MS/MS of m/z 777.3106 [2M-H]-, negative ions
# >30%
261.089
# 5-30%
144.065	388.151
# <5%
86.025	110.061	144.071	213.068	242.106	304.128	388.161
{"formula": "C19H23N3O6", "fragments": "388.151 C19H22N3O6-, 144.065 C6H10NO3-, 110.061 C6H8NO-", "smiles": "CCOc1ccc(-c2noc(CCC(=O)N3CCOC(CC(=O)O)C3)n2)cc1", "instrument": "Bruker timsTOF Pro 2", "collision_energy": "60 eV", "ccs": "259.5"}
